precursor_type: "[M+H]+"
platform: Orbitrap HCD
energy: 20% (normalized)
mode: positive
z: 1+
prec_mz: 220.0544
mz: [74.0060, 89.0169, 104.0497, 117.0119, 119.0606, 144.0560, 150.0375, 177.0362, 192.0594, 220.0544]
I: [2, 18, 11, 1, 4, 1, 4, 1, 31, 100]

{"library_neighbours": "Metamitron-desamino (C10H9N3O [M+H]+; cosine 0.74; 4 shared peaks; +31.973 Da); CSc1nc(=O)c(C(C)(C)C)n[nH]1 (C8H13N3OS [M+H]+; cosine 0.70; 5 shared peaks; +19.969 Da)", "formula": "C10H9N3OS", "smiles": "n1[nH]c(SC)nc(=O)c1-c1ccccc1"}
